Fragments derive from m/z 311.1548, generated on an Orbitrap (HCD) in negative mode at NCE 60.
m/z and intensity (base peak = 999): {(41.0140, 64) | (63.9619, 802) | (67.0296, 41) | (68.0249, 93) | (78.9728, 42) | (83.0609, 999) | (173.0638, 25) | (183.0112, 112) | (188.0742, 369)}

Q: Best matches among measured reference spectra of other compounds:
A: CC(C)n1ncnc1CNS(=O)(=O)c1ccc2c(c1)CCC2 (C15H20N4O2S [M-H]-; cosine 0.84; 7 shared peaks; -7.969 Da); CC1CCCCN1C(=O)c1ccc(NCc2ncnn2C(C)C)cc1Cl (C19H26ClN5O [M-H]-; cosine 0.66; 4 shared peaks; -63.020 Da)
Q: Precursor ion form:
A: [M-H]-
Q: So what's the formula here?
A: C14H24N4O2S
Q: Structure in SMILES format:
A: CC(C)n1ncnc1CNS(=O)(=O)CC12CCC(CC1)C2
